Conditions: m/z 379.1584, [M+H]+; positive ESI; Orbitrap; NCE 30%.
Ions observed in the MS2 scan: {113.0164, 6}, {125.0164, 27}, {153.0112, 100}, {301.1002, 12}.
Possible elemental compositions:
C21H22N4OS (-0.8 ppm), C18H20F2N4O3 (+2.1 ppm), C16H26O10 (-3.9 ppm); 52 CHNOPSFCl formulas within 5 ppm
Molecular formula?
C21H22N4OS
Which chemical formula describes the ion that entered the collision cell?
C21H23N4OS+
In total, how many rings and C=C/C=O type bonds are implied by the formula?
13
In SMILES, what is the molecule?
N#Cc1c2c(c3c(c1NC(=O)CSc1ncccn1)CCCC3)CCCC2
